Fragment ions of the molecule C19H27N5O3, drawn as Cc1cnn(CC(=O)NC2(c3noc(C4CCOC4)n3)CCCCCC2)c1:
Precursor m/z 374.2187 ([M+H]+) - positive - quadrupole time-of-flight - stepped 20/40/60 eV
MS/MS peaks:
high (> 30 %): 137.108 140.083 234.161 374.220. mid (5–30 %): 112.113 120.082 124.113 235.148. low (≤ 5 %): 83.061 93.071 109.077 276.182.
CCS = 189.2
